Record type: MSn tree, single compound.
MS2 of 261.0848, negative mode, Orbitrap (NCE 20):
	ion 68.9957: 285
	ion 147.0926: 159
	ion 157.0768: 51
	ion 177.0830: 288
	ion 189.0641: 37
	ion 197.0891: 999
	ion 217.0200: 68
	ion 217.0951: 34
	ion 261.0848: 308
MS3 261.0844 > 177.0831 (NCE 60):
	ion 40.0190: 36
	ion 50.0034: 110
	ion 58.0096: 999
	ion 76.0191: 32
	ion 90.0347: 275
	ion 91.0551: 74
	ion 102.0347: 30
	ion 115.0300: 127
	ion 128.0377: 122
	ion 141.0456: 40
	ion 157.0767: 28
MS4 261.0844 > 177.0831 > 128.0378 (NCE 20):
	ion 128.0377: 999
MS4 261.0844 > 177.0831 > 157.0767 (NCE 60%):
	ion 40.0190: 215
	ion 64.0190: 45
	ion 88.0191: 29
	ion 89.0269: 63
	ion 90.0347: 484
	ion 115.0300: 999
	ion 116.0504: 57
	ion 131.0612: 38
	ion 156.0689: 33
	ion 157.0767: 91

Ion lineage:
C11H12F3N2O2- -(CH2F2O2)-> C10H10FN2- -(C2H6F)-> C8H4N2-
C11H12F3N2O2- -(CH2F2O2)-> C10H10FN2- -(FH)-> C10H9N2-
Fragmented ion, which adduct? [M-H]-
State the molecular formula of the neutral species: C11H13F3N2O2
Molecular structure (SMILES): CCC(C(=O)O)n1nc(C(F)(F)F)c2c1CCC2
